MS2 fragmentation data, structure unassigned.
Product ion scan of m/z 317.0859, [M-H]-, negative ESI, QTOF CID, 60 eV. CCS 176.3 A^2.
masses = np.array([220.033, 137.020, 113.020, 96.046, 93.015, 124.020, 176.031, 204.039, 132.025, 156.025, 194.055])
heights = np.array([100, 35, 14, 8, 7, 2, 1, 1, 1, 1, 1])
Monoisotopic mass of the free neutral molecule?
318.0928
Which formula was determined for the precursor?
C15H11F2N4O2-
Major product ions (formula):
220.033 C10H4F2N3O-, 113.020 C6H3F2-, 96.046 C5H6NO-
Which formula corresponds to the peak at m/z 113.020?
C6H3F2-
Neutral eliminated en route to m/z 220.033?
C5H7NO
What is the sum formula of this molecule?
C15H12F2N4O2
In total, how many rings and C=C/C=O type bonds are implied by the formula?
11
Contained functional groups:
amide; benzene ring; pyrazole; aryl fluoride
Output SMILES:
Cc1nc(C)c(C(=O)Nc2cc(-c3c(F)cccc3F)[nH]n2)o1
What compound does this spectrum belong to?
N-[5-(2,6-difluorophenyl)-1H-pyrazol-3-yl]-2,4-dimethyl-1,3-oxazole-5-carboxamide
